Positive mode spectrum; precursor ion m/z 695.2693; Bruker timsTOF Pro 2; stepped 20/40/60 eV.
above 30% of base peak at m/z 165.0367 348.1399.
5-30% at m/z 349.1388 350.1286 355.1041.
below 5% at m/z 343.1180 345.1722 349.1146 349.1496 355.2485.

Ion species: [2M+H]+
What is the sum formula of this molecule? C17H21N3O3S
What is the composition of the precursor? C34H43N6O6S2+
